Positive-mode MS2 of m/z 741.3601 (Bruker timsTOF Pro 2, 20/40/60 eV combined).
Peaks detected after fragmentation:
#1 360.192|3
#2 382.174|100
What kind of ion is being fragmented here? [2M+Na]+
Suggest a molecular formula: C19H25N3O4
Assign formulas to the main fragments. 382.174 C19H25N3NaO4+
